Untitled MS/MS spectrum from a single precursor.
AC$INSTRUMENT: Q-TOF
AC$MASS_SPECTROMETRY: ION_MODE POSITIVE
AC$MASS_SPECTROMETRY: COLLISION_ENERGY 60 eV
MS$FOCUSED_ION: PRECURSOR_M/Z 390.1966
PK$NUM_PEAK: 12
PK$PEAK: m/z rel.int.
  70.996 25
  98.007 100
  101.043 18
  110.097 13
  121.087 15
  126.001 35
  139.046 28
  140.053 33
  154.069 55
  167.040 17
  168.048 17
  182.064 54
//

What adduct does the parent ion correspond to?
[M+H]+
Determine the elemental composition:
C19H27N5O2S
Assigned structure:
CC(=O)NC1CN(C(=O)c2sc(C(C)(C)C)nc2C)CC1c1ccnn1C
